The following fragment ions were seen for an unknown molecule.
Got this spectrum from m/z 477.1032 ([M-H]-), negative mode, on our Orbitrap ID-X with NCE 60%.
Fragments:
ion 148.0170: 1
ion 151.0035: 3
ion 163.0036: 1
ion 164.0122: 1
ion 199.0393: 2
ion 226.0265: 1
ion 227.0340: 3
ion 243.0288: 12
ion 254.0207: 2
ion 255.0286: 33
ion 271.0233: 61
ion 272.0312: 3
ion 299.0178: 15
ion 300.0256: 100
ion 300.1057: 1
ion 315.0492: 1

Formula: C22H22O12
Smiles: COc1c(-c2ccc(O)c(OC3OC(CO)C(O)C(O)C3O)c2)oc2cc(O)cc(O)c2c1=O
